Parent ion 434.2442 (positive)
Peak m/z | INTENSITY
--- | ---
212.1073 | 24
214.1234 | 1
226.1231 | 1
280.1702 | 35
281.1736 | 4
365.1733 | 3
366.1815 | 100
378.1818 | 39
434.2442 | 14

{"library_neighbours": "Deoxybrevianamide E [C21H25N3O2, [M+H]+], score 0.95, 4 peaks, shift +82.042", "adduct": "[M+H]+", "formula": "C26H31N3O3", "precursor_ion": "C26H32N3O3+", "class": "Organoheterocyclic compounds > Benzopyrans > 1-benzopyrans", "smiles": "C=CC(C)(C)c1[nH]c2cc3c(cc2c1CC1NC(=O)C2CCCN2C1=O)C=CC(C)(C)O3", "name": "Asperversiamide F", "reported_from": "Paecilomyces variotii, Aspergillus versicolor", "instrument": "Orbitrap ID-X", "collision_energy": "NCE 20%"}
